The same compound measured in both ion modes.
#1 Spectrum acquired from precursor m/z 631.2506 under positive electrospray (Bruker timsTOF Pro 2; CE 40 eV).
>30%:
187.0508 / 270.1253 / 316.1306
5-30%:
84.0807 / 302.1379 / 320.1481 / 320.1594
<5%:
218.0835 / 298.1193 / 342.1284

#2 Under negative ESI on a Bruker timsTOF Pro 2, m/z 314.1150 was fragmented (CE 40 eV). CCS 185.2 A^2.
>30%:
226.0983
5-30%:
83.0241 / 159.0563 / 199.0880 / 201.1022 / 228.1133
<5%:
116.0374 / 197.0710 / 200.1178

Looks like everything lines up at 315.1217 from 631.2506 as [2M+H]+, 315.1223 from 314.1150 as [M-H]- neutral.
Formula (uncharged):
C16H17N3O4
Annotate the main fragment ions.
from the [M-H]- precursor, 228.1133 C13H14N3O-; 226.0983 C13H12N3O-; 159.0563 C9H7N2O-; 83.0241 C3H3N2O-
Inferred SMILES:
Cc1nc(-c2cccc(C(=O)N3CCCCC3C(=O)O)c2)no1
